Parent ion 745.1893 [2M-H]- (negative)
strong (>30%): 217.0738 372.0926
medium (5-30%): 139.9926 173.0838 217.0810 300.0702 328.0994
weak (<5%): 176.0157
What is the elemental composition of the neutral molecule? C19H19NO5S
What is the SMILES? C1C(NC(=O)c2cccc(S(=O)(=O)Cc3ccccc3)c2)CC1C(=O)O
Which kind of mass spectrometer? Bruker timsTOF Pro 2
Energy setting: 60 eV
Collision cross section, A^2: 262.7
